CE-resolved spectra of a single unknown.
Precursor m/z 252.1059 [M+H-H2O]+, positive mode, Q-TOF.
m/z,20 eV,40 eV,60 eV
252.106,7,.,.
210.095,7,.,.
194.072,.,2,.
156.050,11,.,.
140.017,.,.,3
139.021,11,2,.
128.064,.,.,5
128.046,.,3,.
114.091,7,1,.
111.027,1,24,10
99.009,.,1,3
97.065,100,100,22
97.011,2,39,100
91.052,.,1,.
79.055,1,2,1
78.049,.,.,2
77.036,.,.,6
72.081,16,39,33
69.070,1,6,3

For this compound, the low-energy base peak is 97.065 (C6H9O+) and the high-energy base peak is 97.011 (C5H5S+).
{"formula": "C13H19NO3S", "smiles": "CCC(C)(CC(=O)O)NC(=O)CCc1ccsc1"}
